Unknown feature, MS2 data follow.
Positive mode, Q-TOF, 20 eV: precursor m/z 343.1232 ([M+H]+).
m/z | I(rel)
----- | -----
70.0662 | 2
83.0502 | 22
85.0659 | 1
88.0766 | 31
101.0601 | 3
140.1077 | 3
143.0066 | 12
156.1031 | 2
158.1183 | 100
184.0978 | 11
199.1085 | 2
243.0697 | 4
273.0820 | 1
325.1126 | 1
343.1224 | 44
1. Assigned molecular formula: C16H20ClFN2O3
2. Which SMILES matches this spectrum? CC1CN(C(=O)NCc2ccc(Cl)cc2F)CC2(CCOC2)O1
